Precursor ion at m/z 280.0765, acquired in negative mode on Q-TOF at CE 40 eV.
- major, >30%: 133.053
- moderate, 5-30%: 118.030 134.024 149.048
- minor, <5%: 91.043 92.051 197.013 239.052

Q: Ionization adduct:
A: [M-H]-
Q: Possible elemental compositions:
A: C12H12F5NO (-0.5 ppm), C12H15N3O3S (+1.3 ppm), C11H17ClFNO4 (+2.7 ppm), C10H20NO4PS (-4.6 ppm), C14H16ClNO3 (+6.8 ppm); 33 CHNOPSFCl formulas within 10 ppm
Q: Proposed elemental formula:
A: C12H15N3O3S
Q: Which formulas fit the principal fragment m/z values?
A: 133.053 C8H7NO-; 118.030 C7H4NO-; 92.051 C6H6N-
Q: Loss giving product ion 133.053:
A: C4H7N2O2S
Q: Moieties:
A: amide, nitrile, sulfonamide, benzene ring
Q: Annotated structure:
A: CC(=O)Nc1ccc(S(=O)(=O)NC(C)CC#N)cc1
